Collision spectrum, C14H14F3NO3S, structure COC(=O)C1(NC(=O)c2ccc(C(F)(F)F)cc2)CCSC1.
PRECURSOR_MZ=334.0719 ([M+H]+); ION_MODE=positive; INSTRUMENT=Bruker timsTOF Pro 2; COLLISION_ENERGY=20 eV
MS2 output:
strong (>30%): 173.022 [C8H4F3O+] 274.051 [C12H11F3NOS+]
medium (5-30%): 302.047 [C13H11F3NO2S+] 334.073 [C14H15F3NO3S+]
weak (<5%): 145.031 [C6H9O2S+]
Collision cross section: 170.3
